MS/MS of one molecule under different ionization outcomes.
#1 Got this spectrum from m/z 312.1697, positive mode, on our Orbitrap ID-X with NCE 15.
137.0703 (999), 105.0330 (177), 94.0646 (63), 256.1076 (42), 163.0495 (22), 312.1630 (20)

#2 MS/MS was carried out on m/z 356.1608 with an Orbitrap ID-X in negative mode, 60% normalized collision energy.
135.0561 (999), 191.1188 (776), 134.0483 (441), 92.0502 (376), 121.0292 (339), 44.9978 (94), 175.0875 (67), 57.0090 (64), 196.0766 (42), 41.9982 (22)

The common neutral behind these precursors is 311.1624 from 312.1697 as [M+H]+; 311.1626 from 356.1608 as [M+HCOO]-.
Question: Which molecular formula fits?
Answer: C18H21N3O2
Question: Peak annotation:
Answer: from the [M+HCOO]- precursor, 191.1188 C11H15N2O-; 175.0875 C10H11N2O-; 135.0561 C7H7N2O-; 134.0483 C7H6N2O-; 92.0502 C6H6N-
Question: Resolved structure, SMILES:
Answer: CC(C)(C)N(NC(=O)Nc1ccccc1)C(=O)c1ccccc1
